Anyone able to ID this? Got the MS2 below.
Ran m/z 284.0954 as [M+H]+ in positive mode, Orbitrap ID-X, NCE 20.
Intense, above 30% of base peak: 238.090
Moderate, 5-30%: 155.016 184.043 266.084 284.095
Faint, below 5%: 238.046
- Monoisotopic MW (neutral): 283.0878
- Formula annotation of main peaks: 266.084 C13H16NO3S+; 238.090 C12H16NO2S+; 184.043 C8H10NO2S+
- Provide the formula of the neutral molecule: C13H17NO4S
- DBE: 6
- Does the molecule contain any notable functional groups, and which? carboxylic acid, sulfonamide, benzene ring, piperidine
- Compound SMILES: Cc1ccc(S(=O)(=O)N2CCCC(C(=O)O)C2)cc1
